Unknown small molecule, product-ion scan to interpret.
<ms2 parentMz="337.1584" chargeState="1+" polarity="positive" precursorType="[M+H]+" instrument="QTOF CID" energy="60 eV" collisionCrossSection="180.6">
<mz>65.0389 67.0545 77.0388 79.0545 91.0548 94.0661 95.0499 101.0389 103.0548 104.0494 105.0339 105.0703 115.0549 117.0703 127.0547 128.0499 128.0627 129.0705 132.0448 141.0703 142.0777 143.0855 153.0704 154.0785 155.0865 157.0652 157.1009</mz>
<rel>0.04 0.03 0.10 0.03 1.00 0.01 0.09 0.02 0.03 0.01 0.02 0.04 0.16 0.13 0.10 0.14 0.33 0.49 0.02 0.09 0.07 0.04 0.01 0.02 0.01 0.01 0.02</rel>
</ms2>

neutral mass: 336.1508
precursor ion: C17H25N2O3S+
fragments: 129.0705 C10H9+, 128.0627 C10H8+, 128.0499 C9H6N+, 115.0549 C9H7+, 91.0548 C7H7+
diagnostic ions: 91.0548 = benzyl/tropylium; 77.0388 = phenyl
formula: C17H24N2O3S
rdbe: 7
groups: urea; benzene ring; pyrrolidine
smiles: CS(=O)(=O)CCNC(=O)N1CC(c2ccccc2)C2(CCC2)C1
